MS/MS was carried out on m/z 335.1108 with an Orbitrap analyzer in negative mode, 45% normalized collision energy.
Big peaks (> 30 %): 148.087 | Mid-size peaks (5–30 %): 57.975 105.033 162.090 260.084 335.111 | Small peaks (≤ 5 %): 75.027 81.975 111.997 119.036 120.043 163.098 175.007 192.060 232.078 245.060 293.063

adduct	[M-H]-
candidate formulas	C13H24N2O4S2 (+1.0 ppm), C14H20N6S2 (-3.0 ppm), C16H23F3S2 (-3.7 ppm), C14H12N10O (-4.4 ppm), C12H20F4O6 (-4.5 ppm); 34 CHNOPSFCl formulas within 5 ppm
formula	C14H20N6S2
precursor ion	C14H19N6S2-
fragments	260.084 C11H12N6S-
groups	thioether, pyrazole
smiles	C(C)(C)SCc1nnc2sc(-c3cc(CC(C)C)[nH]n3)nn12
